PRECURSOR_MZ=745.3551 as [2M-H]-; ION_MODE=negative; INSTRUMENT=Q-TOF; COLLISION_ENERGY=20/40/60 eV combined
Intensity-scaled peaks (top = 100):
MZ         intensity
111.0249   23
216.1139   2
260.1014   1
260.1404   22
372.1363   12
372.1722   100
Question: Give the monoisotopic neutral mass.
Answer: 373.1802
Question: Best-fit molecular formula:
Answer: C20H24FN3O3
Question: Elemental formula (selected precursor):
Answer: C40H47F2N6O6-
Question: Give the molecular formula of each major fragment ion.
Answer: 260.1404 C14H18N3O2-; 111.0249 C6H4FO-
Question: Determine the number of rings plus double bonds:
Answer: 10
Question: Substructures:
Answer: amide, benzene ring, piperidine, pyrazole, aryl fluoride
Question: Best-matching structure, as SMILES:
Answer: CC1Cc2c(C(=O)N3CCC(Oc4cccc(F)c4)CC3)n[nH]c2C(C)O1
